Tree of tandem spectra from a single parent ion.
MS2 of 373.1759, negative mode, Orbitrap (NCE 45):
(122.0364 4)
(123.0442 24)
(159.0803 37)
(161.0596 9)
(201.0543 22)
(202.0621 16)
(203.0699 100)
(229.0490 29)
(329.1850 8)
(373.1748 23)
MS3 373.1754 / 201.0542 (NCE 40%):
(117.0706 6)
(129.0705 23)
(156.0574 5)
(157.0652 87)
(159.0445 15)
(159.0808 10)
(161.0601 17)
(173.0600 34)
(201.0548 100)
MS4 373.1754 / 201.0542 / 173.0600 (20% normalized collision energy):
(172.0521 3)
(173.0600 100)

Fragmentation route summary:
C20H25N2O5-, minus C8H16N2O2 gives C12H9O3-, minus CO gives C11H9O2-
ADDUCT	[M-H]-
FORMULA	C20H26N2O5
SMILES	Cc1c(CC(=O)NCCCN2CCOCC2)c(=O)oc2c(C)c(O)ccc12
NAME	2-(7-hydroxy-4,8-dimethyl-2-oxo-2H-chromen-3-yl)-N-[3-(4-morpholinyl)propyl]acetamide
